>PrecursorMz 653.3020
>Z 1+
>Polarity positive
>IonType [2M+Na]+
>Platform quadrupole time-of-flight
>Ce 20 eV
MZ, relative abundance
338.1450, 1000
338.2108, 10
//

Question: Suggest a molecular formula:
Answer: C15H20F3N3O
Question: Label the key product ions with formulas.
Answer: 338.1450 C15H20F3N3NaO+
Question: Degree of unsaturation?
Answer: 6
